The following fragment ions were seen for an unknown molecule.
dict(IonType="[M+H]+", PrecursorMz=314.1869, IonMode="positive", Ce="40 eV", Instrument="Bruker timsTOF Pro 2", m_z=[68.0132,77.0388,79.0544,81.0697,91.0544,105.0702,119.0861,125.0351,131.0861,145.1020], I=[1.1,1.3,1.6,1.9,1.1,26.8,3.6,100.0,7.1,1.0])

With [M+H]+ as the ion type, we get M = 314.1869 - 1.0073 = 313.1796.
Within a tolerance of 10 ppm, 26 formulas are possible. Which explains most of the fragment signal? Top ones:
C15H24FN3O3 -1.7 ppm, 99%
C18H23N3O2 +1.9 ppm, 99%
C15H27N3O2S -8.9 ppm, 99%
Fragment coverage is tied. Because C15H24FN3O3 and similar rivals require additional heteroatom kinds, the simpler C18H23N3O2 is chosen (+1.9 ppm; RDBE 9).
Assign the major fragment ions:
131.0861 C10H11+, loss of C8H13N3O2
125.0351 C5H5N2O2+, loss of C13H19N
119.0861 C9H11+, loss of C9H13N3O2
105.0702 C8H9+, loss of C10H15N3O2
Pieces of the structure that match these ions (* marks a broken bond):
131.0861 *C(*)(C)Cc1cccc(C)c1
125.0351 *C(=O)c1cc(O)n(C)n1
105.0702 *Cc1cccc(C)c1
Answer: C18H23N3O2, Cc1cccc(CC2(C)CCCN2C(=O)c2cc(O)n(C)n2)c1
